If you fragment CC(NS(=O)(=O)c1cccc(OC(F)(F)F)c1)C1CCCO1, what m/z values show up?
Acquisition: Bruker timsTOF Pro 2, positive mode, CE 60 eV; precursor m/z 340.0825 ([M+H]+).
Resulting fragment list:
HIGH (>30%): m/z 95.029
MID (5-30%): m/z 70.065 [C4H8N+]; 74.015 [C6H2+]; 75.023 [C6H3+]; 79.054 [C6H7+]; 81.070 [C6H9+]; 99.081 [C6H11O+]; 161.022 [C7H4F3O+]
